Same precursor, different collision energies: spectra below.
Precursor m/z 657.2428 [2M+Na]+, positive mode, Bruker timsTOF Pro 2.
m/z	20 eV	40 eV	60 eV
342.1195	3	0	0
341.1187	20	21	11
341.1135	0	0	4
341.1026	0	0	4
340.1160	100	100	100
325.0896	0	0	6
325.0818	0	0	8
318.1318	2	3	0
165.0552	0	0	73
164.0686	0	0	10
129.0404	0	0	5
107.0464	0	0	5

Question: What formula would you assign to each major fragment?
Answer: 340.1160 C17H19NNaO5+, 165.0552 C9H9O3+
Question: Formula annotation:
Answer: C17H19NO5
Question: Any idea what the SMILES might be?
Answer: COc1cc(NC(=O)c2cc(OC)ccc2OC)cc(OC)c1
